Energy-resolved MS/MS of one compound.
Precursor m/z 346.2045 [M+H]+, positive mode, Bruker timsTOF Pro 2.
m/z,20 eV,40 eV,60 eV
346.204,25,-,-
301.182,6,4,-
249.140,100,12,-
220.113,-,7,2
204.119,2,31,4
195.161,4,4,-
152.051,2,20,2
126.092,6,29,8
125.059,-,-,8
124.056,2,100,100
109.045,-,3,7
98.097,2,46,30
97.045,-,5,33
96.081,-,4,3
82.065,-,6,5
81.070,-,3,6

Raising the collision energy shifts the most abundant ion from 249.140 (C14H18FN2O+) to 124.056 (C7H7FN+).
FRAGMENTS: 249.140 C14H18FN2O+; 204.119 C13H15FN+; 152.051 C8H7FNO+; 126.092 C7H12NO+; 124.056 C7H7FN+; 98.097 C6H12N+; 97.045 C6H6F+
FORMULA: C18H24FN5O
SMILES: Cc1nc(C)n(CC2CCCCN2C(C(N)=O)c2ccc(F)cc2)n1
